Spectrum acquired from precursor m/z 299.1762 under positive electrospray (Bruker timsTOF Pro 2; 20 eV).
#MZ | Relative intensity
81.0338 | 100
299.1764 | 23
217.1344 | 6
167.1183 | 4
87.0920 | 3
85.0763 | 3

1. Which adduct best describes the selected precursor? [M+H]+
2. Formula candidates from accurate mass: C12H28Cl2N4 (-0.6 ppm), C15H23FN2O3 (-1.2 ppm), C18H22N2O2 (+2.7 ppm), C10H27ClN6S (-5.8 ppm), C15H26N2O2S (-8.6 ppm); 23 CHNOPSFCl formulas within 10 ppm
3. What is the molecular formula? C18H22N2O2
4. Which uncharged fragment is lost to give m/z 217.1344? C5H6O
5. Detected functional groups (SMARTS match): amide, tertiary amine, benzene ring, piperazine, furan
6. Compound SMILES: O=C(CCc1ccccc1)N1CCN(Cc2ccco2)CC1
7. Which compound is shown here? 1-{4-[(furan-2-yl)methyl]piperazin-1-yl}-3-phenylpropan-1-one
